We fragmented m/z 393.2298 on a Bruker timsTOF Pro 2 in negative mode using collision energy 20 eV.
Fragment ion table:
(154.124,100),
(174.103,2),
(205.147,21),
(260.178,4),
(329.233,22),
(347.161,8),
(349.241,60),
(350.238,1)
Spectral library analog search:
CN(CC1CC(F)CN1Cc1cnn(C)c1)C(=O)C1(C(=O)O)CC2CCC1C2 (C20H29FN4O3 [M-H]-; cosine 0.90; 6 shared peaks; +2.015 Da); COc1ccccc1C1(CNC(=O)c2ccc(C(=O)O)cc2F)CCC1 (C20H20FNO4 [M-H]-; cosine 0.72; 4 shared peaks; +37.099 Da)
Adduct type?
[M-H]-
Monoisotopic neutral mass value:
394.2380
Formulas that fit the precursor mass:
C20H31FN4O3 (-2.4 ppm), C21H35N2O3P (-3.7 ppm), C19H38O6S (-4.7 ppm), C15H35ClN8S (-5.9 ppm); 45 CHNOPSFCl formulas within 10 ppm
Proposed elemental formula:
C20H31FN4O3
Determine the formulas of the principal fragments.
349.241 C19H30FN4O-; 329.233 C19H29N4O-; 154.124 C9H16NO-
What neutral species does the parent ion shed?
CO2 (carbon dioxide) to 349.241
What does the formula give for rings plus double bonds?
7
Connectivity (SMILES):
CN(CC1CC(F)CN1Cc1nccn1C)C(=O)C1(C(=O)O)CCCCCC1
